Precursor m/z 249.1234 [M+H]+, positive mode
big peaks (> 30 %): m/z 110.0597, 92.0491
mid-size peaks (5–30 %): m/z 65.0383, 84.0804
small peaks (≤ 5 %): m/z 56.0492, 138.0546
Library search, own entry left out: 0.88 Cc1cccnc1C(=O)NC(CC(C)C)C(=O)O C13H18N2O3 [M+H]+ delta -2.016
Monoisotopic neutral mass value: 248.1161
Formulas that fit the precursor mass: C13H16N2O3 (+0.1 ppm), C11H18F2N2S (+1.0 ppm), C8H17ClN6O (+3.6 ppm); 5 CHNOPSFCl formulas within 5 ppm
Predicted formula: C13H16N2O3
Write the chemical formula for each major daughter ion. 110.0597 C6H8NO+; 92.0491 C6H6N+; 84.0804 C5H10N+; 65.0383 C5H5+; 56.0492 C3H6N+
Which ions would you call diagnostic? 84.0804 = tetrahydropyridinium (piperidine type)
Annotated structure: Cc1cccc(C(=O)N2CCCCC2C(=O)O)n1
Which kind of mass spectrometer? Orbitrap ID-X
Collision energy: 60% (normalized)
